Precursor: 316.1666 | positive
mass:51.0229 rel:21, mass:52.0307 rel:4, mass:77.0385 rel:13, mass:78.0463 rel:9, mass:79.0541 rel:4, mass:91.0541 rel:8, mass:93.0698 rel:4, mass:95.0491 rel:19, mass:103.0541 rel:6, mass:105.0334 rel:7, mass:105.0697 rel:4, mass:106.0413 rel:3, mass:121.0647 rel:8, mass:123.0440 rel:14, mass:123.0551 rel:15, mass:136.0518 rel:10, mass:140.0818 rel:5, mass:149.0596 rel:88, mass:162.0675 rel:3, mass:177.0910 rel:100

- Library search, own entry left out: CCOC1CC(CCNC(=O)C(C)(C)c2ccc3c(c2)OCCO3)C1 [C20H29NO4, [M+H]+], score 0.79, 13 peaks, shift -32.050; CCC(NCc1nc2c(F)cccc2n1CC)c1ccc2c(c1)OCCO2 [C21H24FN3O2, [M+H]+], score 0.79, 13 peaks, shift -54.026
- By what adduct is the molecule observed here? [M+H]+
- Formula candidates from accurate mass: C15H26NO4P (-2.0 ppm), C17H21N3O3 (+3.3 ppm), C11H23F2N3O5 (-4.0 ppm); 16 CHNOPSFCl formulas within 5 ppm
- Assigned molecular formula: C17H21N3O3
- Structurally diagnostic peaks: 91.0541 = benzyl/tropylium, 77.0385 = phenyl
- Please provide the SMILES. N(C(=O)c1cnn(C)c1C)C(CC)c1ccc2c(c1)OCCO2
- Instrument: Orbitrap ID-X, MSn scans merged into one pseudo-MS2
- Which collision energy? NCE 15/20/40/60 merged
